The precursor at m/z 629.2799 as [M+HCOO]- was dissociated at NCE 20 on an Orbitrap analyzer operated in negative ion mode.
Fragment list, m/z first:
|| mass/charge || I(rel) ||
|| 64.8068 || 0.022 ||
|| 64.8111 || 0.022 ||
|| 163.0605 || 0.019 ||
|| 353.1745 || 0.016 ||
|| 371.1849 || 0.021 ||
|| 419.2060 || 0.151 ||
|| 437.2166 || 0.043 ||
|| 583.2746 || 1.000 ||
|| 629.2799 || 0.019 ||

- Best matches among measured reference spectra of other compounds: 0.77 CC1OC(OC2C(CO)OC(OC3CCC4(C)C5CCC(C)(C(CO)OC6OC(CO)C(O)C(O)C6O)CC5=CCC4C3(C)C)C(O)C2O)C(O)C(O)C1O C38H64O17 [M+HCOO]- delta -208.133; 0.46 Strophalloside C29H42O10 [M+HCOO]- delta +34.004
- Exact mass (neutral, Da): 584.2833
- Possible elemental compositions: C30H45FO8S (-0.4 ppm), C29H44O12 (-2.7 ppm), C33H45Cl2F3O (+3.0 ppm), C30H42ClN6O2P (+3.7 ppm), C30H39F2N6O2P (-4.0 ppm); 224 CHNOPSFCl formulas within 5 ppm
- What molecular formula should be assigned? C29H44O12
- Parent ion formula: C30H45O14-
- Annotate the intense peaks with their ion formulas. 583.2746 C29H43O12-, 437.2166 C23H33O8-, 419.2060 C23H31O7-
- Detected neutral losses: CH2O2 (formic acid from the adduct) to 583.2746
- Classify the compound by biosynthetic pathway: Terpenoids > Steroids > Cardenolides
- Top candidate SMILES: CC1OC(OC2CC(O)C3(CO)C4C(O)CC5(C)C(C6=CC(=O)OC6)CCC5(O)C4CCC3(O)C2)C(O)C(O)C1O
- Any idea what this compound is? ouabain
- Isolated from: Strophanthus kombe, Strophanthus gratus, Acokanthera schimperi, Acokanthera oppositifolia
